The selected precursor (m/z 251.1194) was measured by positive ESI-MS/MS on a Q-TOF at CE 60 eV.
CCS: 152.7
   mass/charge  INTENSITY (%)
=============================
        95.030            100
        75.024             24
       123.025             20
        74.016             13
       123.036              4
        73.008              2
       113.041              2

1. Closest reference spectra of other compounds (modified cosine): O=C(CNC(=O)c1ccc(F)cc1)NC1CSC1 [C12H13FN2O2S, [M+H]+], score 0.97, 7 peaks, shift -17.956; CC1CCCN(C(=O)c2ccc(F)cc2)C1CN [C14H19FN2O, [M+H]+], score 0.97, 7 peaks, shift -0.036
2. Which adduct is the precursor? [M+H]+
3. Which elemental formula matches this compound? C13H15FN2O2
4. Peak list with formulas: 123.025 C7H4FO+, 95.030 C6H4F+
5. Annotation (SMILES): CC1CN(C(=O)c2ccc(F)cc2)CC1C(N)=O
